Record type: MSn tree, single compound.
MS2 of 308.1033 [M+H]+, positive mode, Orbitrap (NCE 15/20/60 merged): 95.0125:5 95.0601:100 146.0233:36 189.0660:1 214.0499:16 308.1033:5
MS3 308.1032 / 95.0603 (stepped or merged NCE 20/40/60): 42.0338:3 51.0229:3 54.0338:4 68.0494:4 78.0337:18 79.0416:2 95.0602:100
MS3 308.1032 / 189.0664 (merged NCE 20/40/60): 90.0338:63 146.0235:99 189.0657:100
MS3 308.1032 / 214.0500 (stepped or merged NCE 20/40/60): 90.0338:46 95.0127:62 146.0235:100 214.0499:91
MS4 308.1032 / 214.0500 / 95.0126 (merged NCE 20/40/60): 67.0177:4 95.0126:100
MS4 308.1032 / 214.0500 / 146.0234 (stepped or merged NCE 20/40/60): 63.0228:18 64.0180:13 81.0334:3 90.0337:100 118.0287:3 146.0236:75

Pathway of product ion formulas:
C17H14N3O3+, minus C12H7NO3 gives C5H7N2+
C17H14N3O3+, minus C5H6N2 gives C12H8NO3+, minus C7H5NO gives C5H3O2+
C17H14N3O3+, minus C5H6N2 gives C12H8NO3+, minus C4H4O gives C8H4NO2+
formula	C17H13N3O3
smiles	O=C(Nc1ccccc1C(=O)Nc1ccncc1)c1ccco1
name	N-{2-[(4-pyridinylamino)carbonyl]phenyl}-2-furamide
